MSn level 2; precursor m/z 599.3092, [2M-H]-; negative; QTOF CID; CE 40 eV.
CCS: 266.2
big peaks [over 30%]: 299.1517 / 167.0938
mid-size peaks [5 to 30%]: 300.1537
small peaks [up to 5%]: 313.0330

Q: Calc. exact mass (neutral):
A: 300.1586
Q: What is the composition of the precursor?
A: C32H39N8O4-
Q: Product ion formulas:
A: 299.1517 C16H19N4O2-, 167.0938 C7H11N4O-
Q: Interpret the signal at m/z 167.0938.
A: C7H11N4O-
Q: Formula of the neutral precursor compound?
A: C16H20N4O2
Q: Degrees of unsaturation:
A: 9
Q: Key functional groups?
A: amide, benzene ring, piperidine
Q: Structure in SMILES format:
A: C1CC(c2nc(=O)[nH][nH]2)CCN1C(=O)CCc1ccccc1
